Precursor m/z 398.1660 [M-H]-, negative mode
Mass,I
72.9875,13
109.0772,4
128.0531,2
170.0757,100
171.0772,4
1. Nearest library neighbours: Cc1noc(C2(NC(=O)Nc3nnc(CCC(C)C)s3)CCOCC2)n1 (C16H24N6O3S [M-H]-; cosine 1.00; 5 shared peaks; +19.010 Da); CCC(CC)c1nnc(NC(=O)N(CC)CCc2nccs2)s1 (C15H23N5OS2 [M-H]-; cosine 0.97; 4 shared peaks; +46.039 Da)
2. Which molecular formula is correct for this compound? C20H25N5O2S
3. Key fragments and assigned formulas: 170.0757 C7H12N3S-
4. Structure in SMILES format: C1CC(NC(=O)Nc2nnc(CCC(C)C)s2)(c2ccc(C#N)cc2)CCO1
5. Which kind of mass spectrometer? Bruker timsTOF Pro 2
6. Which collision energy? 40 eV
7. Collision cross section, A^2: 207.3
